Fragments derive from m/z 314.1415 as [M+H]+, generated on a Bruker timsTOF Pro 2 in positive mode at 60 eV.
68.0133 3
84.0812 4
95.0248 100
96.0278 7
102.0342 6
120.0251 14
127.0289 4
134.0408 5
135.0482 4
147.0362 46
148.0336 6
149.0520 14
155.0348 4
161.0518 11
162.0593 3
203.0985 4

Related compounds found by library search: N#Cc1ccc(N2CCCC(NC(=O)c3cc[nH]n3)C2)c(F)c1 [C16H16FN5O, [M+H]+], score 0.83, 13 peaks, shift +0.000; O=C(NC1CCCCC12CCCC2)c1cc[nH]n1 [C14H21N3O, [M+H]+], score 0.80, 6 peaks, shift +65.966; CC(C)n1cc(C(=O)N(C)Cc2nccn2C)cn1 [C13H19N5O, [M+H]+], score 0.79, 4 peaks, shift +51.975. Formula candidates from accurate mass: C16H16FN5O (+1.1 ppm), C16H19N5S (-6.0 ppm), C11H22F2N3O3P (-7.9 ppm), C12H22ClF2N3O2 (-8.4 ppm); 33 CHNOPSFCl formulas within 10 ppm. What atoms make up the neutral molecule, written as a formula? C16H16FN5O. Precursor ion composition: C16H17FN5O+. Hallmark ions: 84.0812 = tetrahydropyridinium (piperidine type). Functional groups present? amide, aniline nitrogen, nitrile, benzene ring, piperidine, pyrazole, aryl fluoride. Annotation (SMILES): N1(c2ccc(C#N)cc2F)CCCC(NC(=O)c2cn[nH]c2)C1. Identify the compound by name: N-[1-(4-cyano-2-fluorophenyl)piperidin-3-yl]-1H-pyrazole-4-carboxamide.
